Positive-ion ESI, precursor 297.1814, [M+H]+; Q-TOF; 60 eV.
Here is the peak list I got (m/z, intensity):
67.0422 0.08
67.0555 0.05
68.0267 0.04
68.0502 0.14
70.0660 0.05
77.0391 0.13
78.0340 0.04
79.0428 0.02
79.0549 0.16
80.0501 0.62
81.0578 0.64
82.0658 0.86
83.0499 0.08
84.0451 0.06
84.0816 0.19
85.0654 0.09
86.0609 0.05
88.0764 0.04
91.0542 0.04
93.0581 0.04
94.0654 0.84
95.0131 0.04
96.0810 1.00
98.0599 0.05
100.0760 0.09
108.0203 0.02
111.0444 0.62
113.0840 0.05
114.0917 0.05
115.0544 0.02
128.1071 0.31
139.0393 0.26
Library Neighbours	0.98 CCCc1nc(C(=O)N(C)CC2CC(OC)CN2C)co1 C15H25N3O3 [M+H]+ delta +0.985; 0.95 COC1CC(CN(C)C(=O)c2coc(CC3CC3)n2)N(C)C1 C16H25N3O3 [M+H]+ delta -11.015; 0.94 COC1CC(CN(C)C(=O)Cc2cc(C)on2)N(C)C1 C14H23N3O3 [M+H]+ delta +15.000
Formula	C15H24N2O4
Smiles	COCc1ccc(C(=O)N(C)CC2CC(OC)CN2C)o1
